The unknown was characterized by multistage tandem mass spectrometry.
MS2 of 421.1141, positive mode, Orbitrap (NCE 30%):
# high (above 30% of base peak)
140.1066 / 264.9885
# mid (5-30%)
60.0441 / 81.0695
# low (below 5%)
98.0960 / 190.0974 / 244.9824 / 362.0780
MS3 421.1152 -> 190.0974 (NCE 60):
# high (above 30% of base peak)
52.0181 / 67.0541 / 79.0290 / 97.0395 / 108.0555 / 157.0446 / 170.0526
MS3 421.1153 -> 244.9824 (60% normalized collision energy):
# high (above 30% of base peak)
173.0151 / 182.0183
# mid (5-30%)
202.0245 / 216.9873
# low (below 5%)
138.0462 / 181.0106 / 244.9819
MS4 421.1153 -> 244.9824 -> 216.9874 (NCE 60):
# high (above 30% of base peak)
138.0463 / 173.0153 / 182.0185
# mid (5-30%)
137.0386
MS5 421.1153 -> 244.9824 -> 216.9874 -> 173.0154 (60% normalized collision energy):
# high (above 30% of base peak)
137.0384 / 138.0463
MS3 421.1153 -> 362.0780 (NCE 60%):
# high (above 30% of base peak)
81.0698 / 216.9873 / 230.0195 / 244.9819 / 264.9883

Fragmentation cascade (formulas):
C21H23ClFN2O2S+ -(C8H17FN2O)-> C13H6ClOS+ -(CO)-> C12H6ClS+ -(CS)-> C11H6Cl+
C21H23ClFN2O2S+ -(C2H5NO)-> C19H18ClFNOS+
Adduct: [M+H]+
Molecular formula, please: C21H22ClFN2O2S
Give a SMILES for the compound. CC(=O)NC1CCC(NC(=O)c2c(F)cccc2Sc2ccc(Cl)cc2)CC1
